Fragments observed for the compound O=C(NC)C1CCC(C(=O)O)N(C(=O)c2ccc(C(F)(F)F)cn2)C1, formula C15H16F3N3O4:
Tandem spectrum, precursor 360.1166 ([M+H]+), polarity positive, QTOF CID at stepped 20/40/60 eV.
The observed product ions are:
ABUNDANT: 146.022 [C6H3F3N+],314.112 [C14H15F3N3O2+] | LESS ABUNDANT: 123.092,124.077,174.017 [C7H3F3NO+] | LOW ABUNDANCE: 96.082 [C6H10N+],126.016,164.033,169.098,187.049 [C10H7N2O2+],296.101 [C14H13F3N3O+],342.107 [C15H15F3N3O3+]
Ion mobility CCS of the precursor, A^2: 175.4
